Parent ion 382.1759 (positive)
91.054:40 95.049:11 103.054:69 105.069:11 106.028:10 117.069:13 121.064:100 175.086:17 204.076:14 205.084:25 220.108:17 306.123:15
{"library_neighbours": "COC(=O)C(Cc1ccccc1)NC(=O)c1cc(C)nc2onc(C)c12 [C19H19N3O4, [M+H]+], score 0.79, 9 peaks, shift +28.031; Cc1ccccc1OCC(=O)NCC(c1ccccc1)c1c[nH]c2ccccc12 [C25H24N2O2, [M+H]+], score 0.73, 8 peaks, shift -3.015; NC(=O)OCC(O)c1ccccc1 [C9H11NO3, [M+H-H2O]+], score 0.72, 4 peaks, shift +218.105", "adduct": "[M+H]+", "formula": "C21H23N3O4", "precursor_ion": "C21H24N3O4+", "diagnostic_ions": "91.054 = benzyl/tropylium", "rdbe": "12", "smiles": "COC(=O)C(Cc1ccccc1)NC(=O)c1cc(C(C)C)nc2onc(C)c12", "name": "EiM08-20111", "instrument": "Orbitrap ID-X", "collision_energy": "60% (normalized)"}
